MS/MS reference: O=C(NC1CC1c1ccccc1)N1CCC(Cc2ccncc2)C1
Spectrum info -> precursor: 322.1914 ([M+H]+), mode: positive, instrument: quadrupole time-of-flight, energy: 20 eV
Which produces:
| m/z | rel. int. |
|---|---|
| 117.071 | 29 |
| 144.082 | 29 |
| 146.097 | 166 |
| 189.103 | 999 |
| 206.129 | 32 |
| 218.130 | 61 |
| 322.192 | 284 |
